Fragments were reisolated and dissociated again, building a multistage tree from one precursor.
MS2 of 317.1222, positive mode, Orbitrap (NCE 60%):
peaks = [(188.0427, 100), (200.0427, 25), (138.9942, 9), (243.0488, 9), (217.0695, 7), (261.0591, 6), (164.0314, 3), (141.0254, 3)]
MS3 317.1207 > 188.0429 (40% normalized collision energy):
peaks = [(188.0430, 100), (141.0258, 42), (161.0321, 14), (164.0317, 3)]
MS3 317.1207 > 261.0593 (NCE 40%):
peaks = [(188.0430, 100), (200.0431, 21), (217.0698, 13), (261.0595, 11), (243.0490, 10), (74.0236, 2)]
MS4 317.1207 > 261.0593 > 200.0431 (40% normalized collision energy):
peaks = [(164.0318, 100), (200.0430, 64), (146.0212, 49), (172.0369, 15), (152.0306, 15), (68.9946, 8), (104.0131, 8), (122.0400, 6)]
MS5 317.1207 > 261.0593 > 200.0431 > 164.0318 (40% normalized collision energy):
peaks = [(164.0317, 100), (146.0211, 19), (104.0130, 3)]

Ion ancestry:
C13H16F3N4O2+ -(C6H11NO2)-> C7H5F3N3+
C13H16F3N4O2+ -(C4H8)-> C9H8F3N4O2+ -(CH3NO2)-> C8H5F3N3+
ADDUCT	[M+H]+
FORMULA	C13H15F3N4O2
SMILES	CC(C)(C)OC(=O)NCc1nnc2cc(C(F)(F)F)ccn12
